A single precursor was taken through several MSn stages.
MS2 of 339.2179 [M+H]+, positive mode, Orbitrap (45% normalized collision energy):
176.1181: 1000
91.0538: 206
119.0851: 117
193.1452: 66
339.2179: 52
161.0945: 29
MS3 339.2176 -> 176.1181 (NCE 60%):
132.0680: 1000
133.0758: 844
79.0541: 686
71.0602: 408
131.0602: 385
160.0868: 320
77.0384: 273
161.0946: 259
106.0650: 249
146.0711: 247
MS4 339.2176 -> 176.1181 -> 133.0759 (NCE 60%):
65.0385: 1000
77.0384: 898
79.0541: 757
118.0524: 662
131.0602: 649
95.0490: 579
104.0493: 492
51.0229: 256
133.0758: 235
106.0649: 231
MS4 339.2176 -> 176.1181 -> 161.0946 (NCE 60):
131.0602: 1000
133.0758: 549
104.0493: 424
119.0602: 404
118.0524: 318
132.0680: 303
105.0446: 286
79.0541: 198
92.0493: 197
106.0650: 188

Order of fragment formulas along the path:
C20H27N4O+ -(C10H13NO)-> C10H14N3+ -(C2H5N)-> C8H9N2+
C20H27N4O+ -(C10H13NO)-> C10H14N3+ -(CH3)-> C9H11N3+
1. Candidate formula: C20H26N4O
2. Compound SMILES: CCC(C(=O)NC1CCc2nc(N(C)C)ncc2C1)c1ccccc1
